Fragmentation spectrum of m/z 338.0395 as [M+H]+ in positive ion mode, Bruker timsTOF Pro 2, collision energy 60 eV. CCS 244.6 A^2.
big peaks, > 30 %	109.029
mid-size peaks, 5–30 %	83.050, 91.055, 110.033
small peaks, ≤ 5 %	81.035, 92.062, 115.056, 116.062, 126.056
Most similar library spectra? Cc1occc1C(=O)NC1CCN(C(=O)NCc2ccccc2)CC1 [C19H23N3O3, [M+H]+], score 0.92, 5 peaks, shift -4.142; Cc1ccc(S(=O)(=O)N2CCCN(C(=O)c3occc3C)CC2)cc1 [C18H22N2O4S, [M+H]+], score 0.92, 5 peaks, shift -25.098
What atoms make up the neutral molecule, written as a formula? C15H16BrNO3
Formula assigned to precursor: C15H17BrNO3+
Name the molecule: N-[2-(3-bromophenyl)-1-hydroxypropan-2-yl]-5-methylfuran-2-carboxamide
Predicted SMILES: Cc1ccc(C(=O)NC(C)(CO)c2cccc(Br)c2)o1
